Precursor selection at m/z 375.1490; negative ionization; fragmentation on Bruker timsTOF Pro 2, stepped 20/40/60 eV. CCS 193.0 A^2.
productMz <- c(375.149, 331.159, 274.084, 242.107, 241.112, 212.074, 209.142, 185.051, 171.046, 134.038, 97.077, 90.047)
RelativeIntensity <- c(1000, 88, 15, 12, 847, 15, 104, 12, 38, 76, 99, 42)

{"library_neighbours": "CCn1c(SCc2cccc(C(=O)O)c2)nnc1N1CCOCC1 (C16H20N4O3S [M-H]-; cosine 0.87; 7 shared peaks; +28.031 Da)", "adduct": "[M-H]-", "neutral_mass": "376.1569", "candidate_formulas": "C18H24N4O3S (-1.7 ppm), C18H30ClO4P (-2.0 ppm), C14H20N10OS (+5.5 ppm), C12H26F2N4O5S (-7.8 ppm); 102 CHNOPSFCl formulas within 10 ppm", "formula": "C18H24N4O3S", "precursor_ion": "C18H23N4O3S-", "fragments": "331.159 C17H23N4OS-, 241.112 C10H17N4OS-, 209.142 C10H17N4O-, 90.047 C7H6-", "rdbe": "9", "smiles": "CC(C)Cn1c(SCc2ccc(C(=O)O)cc2)nnc1N1CCOCC1"}
